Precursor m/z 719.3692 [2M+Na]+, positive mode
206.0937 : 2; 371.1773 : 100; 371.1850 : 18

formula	C16H24N6O3
smiles	CCCc1cc(NC(=O)N2CC(OC)CC2c2nc(C)no2)n(C)n1
instrument	Bruker timsTOF Pro 2
collision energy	40 eV
ccs	261.7
